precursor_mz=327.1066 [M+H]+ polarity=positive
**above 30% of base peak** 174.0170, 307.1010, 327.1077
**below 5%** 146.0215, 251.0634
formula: C14H13F3N4O2
groups: amide, pyridine, pyrrolidine, trifluoromethyl
smiles: Cc1noc(C2CCN(C(=O)c3cccnc3C(F)(F)F)C2)n1
instrument: Bruker timsTOF Pro 2
collision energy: 20 eV
ccs: 160.8
